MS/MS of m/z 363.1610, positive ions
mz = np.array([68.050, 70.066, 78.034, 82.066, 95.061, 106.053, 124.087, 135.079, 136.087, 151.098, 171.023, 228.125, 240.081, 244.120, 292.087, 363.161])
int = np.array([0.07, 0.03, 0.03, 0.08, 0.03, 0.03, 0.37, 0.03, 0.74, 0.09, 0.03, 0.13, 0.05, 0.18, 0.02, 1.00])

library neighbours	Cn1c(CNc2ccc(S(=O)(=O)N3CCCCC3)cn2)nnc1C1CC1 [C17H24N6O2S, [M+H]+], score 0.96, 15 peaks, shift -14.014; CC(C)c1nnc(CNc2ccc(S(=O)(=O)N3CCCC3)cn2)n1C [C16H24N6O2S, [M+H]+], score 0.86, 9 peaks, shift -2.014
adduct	[M+H]+
formula	C16H22N6O2S
fragments	228.125 C12H14N5+; 136.087 C7H10N3+; 124.087 C6H10N3+
groups	sulfonamide; pyridine; pyrrolidine
smiles	Cn1c(CNc2ccc(S(=O)(=O)N3CCCC3)cn2)nnc1C1CC1
instrument	Bruker timsTOF Pro 2
collision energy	stepped 20/40/60 eV
